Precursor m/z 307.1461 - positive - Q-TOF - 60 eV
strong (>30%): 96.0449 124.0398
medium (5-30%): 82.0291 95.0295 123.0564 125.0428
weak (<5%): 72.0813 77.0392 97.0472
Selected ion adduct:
[M+H]+
Suggest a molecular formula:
C16H19FN2O3
Q: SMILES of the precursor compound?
CCC(CNC(=O)Cc1cc(C)on1)Oc1cccc(F)c1
